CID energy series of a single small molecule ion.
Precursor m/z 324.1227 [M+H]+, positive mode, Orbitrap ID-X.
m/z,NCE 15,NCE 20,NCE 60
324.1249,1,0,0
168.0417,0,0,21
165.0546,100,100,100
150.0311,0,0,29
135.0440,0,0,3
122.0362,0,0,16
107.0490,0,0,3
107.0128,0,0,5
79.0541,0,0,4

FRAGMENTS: 168.0417 C8H8O4+; 165.0546 C9H9O3+; 150.0311 C8H6O3+; 122.0362 C7H6O2+
FORMULA: C19H17NO4
SMILES: COc1cccc(OC)c1C(=O)Oc1cccc2ccc(C)nc12
NAME: GNF-Pf-1456
